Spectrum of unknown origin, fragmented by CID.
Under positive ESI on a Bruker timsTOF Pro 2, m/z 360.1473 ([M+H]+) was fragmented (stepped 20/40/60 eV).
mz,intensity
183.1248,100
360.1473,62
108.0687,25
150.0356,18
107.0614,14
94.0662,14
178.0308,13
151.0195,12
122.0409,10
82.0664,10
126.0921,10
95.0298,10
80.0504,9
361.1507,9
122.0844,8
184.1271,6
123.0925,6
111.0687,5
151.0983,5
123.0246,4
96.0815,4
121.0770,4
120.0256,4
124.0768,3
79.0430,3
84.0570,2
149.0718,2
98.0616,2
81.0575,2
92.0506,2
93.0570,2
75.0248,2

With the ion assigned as [M+H]+, the free molecule has mass 360.1473 - 1.0073 = 359.1400.
67 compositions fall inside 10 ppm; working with C17H18FN5O3 (+1.8 ppm; RDBE 11).
Assign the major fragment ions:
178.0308 C9H5FNO2+, loss of C8H14N4O
151.0983 C7H11N4+, loss of C10H8FNO3
150.0356 C8H5FNO+, loss of C9H14N4O2
126.0921 C7H12NO+, loss of C10H7FN4O2
122.0409 C7H5FN+, loss of C10H14N4O3
120.0256 C7H3FN+, loss of C10H16N4O3
96.0815 C6H10N+, loss of C11H9FN4O3
82.0664 C5H8N+, loss of C12H11FN4O3
Note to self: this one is COC1CN(C(=O)Cc2noc3ccc(F)cc23)CC1c1cn(C)nn1, C17H18FN5O3.
